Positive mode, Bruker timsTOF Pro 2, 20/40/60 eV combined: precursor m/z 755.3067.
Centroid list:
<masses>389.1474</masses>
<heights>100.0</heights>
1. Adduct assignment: [2M+Na]+
2. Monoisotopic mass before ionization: 366.1580
3. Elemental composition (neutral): C21H22N2O4
4. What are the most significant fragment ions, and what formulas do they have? 389.1474 C21H22N2NaO4+
